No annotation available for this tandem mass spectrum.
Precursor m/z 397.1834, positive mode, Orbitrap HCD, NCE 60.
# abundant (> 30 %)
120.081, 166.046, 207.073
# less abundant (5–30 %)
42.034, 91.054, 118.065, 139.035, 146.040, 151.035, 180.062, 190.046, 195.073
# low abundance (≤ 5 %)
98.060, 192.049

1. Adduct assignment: [M+H]+
2. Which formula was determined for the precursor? C22H23F2N4O+
3. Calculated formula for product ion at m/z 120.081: C8H10N+
4. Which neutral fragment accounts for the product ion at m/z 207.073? C11H14N2O
5. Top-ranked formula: C22H22F2N4O
6. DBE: 13
7. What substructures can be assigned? lactam, aniline nitrogen, benzene ring, pyrazole, aryl fluoride
8. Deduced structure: Cn1cc(CNc2cccc(CN3CCCC3=O)c2)c(-c2cc(F)ccc2F)n1
9. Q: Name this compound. 1-{[3-({[3-(2,5-difluorophenyl)-1-methyl-1H-pyrazol-4-yl]methyl}amino)phenyl]methyl}pyrrolidin-2-one
